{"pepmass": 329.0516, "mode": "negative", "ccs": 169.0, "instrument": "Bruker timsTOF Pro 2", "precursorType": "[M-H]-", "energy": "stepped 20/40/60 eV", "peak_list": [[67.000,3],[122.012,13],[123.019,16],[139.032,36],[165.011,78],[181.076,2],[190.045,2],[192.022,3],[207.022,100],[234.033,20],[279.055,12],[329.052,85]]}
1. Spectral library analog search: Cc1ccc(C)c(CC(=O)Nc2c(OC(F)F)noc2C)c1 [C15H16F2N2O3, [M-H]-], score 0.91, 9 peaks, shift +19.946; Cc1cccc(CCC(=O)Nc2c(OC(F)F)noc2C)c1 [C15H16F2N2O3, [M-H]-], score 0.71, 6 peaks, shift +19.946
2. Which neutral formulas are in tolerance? C14H13ClF2N2O3 (+1.8 ppm), C10H15FO11 (-2.9 ppm), C17H12ClFN2O2 (+5.3 ppm), C14H13ClF6 (-6.4 ppm), C10H17F2N2O4PS (-7.9 ppm); 97 CHNOPSFCl formulas within 10 ppm
3. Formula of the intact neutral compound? C14H13ClF2N2O3
4. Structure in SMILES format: Cc1cccc(CC(=O)Nc2c(OC(F)F)noc2C)c1Cl
